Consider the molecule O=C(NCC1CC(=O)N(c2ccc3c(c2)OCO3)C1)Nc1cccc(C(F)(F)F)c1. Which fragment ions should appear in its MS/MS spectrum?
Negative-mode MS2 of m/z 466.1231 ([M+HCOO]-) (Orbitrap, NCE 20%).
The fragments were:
ion 420.1171: 0.64 C20H17F3N3O4-; ion 259.0720: 0.33 C13H11N2O4-; ion 233.0925: 0.08 C12H13N2O3-; ion 160.0375: 1.00
